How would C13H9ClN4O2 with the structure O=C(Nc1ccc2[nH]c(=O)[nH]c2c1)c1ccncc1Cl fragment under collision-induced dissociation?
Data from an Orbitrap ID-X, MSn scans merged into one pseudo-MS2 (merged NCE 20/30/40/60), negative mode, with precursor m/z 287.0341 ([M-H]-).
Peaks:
m/e | 174.031 | 41.998 | 119.025 | 287.034 | 91.030 | 251.057 | 146.036 | 131.025
I | 999 | 246 | 99 | 94 | 90 | 70 | 34 | 28
